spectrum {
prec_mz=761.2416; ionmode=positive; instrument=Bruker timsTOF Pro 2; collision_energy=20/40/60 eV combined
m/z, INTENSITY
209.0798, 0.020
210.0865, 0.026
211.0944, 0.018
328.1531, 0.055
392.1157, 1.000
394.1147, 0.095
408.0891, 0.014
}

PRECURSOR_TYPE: [2M+Na]+. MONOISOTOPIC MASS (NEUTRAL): 369.1259. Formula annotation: C18H19N5O2S. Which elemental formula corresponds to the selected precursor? C36H38N10NaO4S2+. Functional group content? aniline nitrogen, nitrile, sulfonamide, benzene ring, piperidine. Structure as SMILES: N#Cc1ccc(N2CCCC(S(=O)(=O)N3CCc4ccccc43)C2)nn1. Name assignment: 6-[3-(2,3-dihydro-1H-indole-1-sulfonyl)piperidin-1-yl]pyridazine-3-carbonitrile.
